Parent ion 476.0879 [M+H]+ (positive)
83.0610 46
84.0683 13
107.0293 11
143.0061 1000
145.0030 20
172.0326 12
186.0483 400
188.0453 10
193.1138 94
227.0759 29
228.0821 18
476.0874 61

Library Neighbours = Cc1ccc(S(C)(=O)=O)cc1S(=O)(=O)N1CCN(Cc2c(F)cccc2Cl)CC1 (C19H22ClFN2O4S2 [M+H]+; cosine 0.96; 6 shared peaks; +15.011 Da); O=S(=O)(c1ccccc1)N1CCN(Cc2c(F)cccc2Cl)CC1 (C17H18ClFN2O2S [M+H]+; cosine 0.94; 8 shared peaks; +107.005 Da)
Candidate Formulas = C19H23ClFN3O4S2 (+0.8 ppm), C28H17N3OS2 (-1.4 ppm), C15H27ClN3O6PS2 (+8.2 ppm), C10H19ClF4N7O6P (+9.9 ppm); 409 CHNOPSFCl formulas within 10 ppm
Formula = C19H23ClFN3O4S2
Precursor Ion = C19H24ClFN3O4S2+
Fragments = 193.1138 C11H14FN2+; 186.0483 C9H10ClFN+; 143.0061 C7H5ClF+
Smiles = CN(C)S(=O)(=O)c1cccc(S(=O)(=O)N2CCN(Cc3c(F)cccc3Cl)CC2)c1
Instrument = Bruker timsTOF Pro 2
Collision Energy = 40 eV
Ccs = 203.8
